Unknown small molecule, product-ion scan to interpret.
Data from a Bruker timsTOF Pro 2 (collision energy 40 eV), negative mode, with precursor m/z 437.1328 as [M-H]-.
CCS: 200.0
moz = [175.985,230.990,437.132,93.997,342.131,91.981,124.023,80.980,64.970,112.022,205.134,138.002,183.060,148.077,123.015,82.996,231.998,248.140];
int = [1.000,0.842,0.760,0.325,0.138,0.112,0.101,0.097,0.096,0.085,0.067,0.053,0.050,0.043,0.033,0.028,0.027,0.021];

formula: C19H26N4O4S2
smiles: CCN(Cc1ccc(C(=O)N(C)C)cc1)C(=O)NCc1ccc(S(=O)(=O)NC)s1
name: 4-{[ethyl({[5-(methylsulfamoyl)thiophen-2-yl]methyl}carbamoyl)amino]methyl}-N,N-dimethylbenzamide
